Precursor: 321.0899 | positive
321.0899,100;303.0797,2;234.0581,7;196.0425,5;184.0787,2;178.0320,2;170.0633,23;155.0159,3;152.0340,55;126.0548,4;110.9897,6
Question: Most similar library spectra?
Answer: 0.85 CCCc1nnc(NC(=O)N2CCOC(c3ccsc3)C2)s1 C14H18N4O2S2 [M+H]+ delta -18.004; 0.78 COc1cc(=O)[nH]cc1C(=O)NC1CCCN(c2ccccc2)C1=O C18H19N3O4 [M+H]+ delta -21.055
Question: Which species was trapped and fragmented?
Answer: [M+H]+
Question: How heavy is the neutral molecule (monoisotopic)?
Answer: 320.0831
Question: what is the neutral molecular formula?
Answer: C15H16N2O4S
Question: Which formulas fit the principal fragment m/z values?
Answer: 170.0633 C8H12NOS+; 152.0340 C7H6NO3+; 110.9897 C5H3OS+
Question: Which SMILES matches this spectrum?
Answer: COc1cc(=O)[nH]cc1C(=O)N1CCOC(c2ccsc2)C1
Question: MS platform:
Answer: Orbitrap ID-X
Question: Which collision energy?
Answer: NCE 20%
